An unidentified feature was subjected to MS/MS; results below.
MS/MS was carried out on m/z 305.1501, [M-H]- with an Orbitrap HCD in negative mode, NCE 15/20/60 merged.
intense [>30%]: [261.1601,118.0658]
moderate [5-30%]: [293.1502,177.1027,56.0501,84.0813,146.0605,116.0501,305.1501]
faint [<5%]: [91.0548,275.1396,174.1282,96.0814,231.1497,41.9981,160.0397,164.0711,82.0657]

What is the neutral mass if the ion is [M-H]-? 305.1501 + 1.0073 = 306.1574 Da.
At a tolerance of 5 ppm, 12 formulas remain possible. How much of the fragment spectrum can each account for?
C14H24F2N2OS -1.2 ppm, 43%
C10H23N6O3P +1.5 ppm, 43%
C16H22N2O4 -1.9 ppm, 100%
C9H19FN8O3 +3.1 ppm, 43%
C9H22N8O2S -4.1 ppm, 80%
Peak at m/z 231.1497: consistent with C14H19N2O- from C16H22N2O4, impossible for C9H22N8O2S.
Formula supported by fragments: C16H22N2O4, -1.9 ppm, RDBE 7.
Sub-formulas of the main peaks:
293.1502 C15H21N2O4-, loss of C
261.1601 C15H21N2O2-, loss of carbon dioxide (CO2)
177.1027 C10H13N2O-, loss of C6H8O3
146.0605 C9H8NO-, loss of C7H13NO3
118.0658 C8H8N-, loss of C8H13NO4
84.0813 C5H10N-, loss of C11H11NO4
56.0501 C3H6N-, loss of C13H15NO4
Fragment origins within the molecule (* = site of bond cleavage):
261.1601 *C(NC(=O)N(C)C1CCOCC1)c1cccc(C)c1
177.1027 *C(NC(=O)N(*)C)c1cccc(C)c1
118.0658 *NC(*)c1cccc(C)c1
Structure: Cc1cccc(C(NC(=O)N(C)C2CCOCC2)C(=O)O)c1 (C16H22N2O4).
